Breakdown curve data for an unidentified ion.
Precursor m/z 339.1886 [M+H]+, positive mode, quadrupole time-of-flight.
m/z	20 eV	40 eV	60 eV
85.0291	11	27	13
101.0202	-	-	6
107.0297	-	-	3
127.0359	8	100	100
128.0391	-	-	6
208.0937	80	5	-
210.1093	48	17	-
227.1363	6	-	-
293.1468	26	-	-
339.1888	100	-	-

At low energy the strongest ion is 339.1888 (C18H25F2N2O2+), but at high energy 127.0359 (C7H5F2+) outgrows it.
1. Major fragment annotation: 293.1468 C16H19F2N2O+; 210.1093 C12H14F2N+; 208.0937 C12H12F2N+; 127.0359 C7H5F2+; 85.0291 C4H5O2+
2. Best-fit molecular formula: C18H24F2N2O2
3. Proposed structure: CCOC1CC1C(=O)NC1CCN(Cc2ccc(F)c(F)c2)CC1
